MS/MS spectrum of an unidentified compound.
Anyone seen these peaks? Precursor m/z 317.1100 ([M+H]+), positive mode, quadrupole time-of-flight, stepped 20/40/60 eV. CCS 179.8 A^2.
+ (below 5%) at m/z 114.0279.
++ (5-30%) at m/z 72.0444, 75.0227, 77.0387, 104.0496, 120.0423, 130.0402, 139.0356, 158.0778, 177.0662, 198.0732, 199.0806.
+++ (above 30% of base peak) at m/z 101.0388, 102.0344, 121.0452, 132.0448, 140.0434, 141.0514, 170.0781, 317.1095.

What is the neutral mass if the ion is [M+H]+? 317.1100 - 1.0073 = 316.1027 Da.
Accurate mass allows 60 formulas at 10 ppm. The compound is C17H14F2N2O2 (+1.2 ppm, 11 rings plus double bonds).
Assigned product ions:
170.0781 C9H10F2N+, loss of C8H5NO2
141.0514 C8H7F2+, loss of C9H8N2O2
140.0434 C8H6F2+, loss of C9H9N2O2
132.0448 C8H6NO+, loss of C9H9F2NO
121.0452 C8H6F+, loss of C9H9FN2O2
102.0344 C7H4N+, loss of C10H11F2NO2
101.0388 C8H5+, loss of C9H10F2N2O2
Correct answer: N#Cc1ccc(OCC(=O)NCCc2cc(F)cc(F)c2)cc1 with formula C17H14F2N2O2
